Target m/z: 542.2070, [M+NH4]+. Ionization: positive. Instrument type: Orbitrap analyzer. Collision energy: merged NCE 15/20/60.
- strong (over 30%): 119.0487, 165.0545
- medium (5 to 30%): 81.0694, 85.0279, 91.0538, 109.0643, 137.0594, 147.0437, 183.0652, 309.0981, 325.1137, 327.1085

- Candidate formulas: C26H34ClO7P (+0.2 ppm), C21H32O15 (-1.8 ppm), C19H32ClF3N2O9 (-3.2 ppm); 243 CHNOPSFCl formulas within 5 ppm
- What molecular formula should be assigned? C21H32O15
- Key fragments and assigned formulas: 183.0652 C9H11O4+, 165.0545 C9H9O3+, 147.0437 C9H7O2+, 119.0487 C8H7O+, 91.0538 C7H7+
- Anyone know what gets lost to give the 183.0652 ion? C12H25NO11
- What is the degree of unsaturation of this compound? 6
- Class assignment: Organooxygen compounds
- Pathway, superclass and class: Terpenoids / Monoterpenoids
- Substructures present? alcohol; glycoside; epoxide
- Exam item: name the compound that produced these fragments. Rehmannioside A
- Translate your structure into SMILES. OCC1OC(OCC2OC(OC3OC=CC4C(O)C5OC5(CO)C34)C(O)C(O)C2O)C(O)C(O)C1O
- Reported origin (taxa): Rehmannia glutinosa
